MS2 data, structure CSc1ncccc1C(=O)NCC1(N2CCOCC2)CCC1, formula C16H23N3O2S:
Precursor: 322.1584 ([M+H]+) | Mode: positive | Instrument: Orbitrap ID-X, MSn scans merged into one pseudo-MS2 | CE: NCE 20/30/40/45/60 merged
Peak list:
51.0229	506
78.0337	991
80.0494	344
96.0443	999
124.0214	675
152.0164	856
235.0901	398
322.1582	529
